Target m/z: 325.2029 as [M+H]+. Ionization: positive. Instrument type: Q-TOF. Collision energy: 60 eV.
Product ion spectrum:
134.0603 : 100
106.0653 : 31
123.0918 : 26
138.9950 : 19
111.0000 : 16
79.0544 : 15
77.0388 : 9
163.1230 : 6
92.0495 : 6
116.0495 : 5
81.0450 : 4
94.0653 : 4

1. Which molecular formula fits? C19H24N4O
2. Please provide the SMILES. NC(=O)c1cccc(CN2CCCC2c2nc3c([nH]2)CCCC3)c1
